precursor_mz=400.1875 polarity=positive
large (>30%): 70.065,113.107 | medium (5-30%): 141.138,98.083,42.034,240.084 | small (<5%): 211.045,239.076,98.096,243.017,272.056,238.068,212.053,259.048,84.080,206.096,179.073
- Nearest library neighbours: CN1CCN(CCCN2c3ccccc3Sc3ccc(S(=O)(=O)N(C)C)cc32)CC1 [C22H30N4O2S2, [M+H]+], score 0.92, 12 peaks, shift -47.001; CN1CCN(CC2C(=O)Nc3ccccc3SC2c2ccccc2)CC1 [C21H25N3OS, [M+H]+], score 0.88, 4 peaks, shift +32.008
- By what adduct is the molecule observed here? [M+H]+
- Assigned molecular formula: C22H29N3S2
- Molecule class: Phenothiazines
- Enter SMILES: c1c(SCC)ccc2c1N(CCCN1CCN(C)CC1)c1ccccc1S2
- Which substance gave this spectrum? thiethylperazine
- MS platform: Orbitrap ID-X
- Which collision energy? 60% (normalized)
